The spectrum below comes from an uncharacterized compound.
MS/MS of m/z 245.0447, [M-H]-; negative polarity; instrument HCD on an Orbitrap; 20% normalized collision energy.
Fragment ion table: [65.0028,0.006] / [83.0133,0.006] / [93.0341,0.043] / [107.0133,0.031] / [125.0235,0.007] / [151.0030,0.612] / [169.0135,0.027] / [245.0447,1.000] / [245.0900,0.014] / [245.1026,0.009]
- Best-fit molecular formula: C13H10O5
- Write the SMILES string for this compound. O=C(c1ccc(O)cc1)c1c(O)cc(O)cc1O
- Assigned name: iriflophenone
- Genus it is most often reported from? Iris
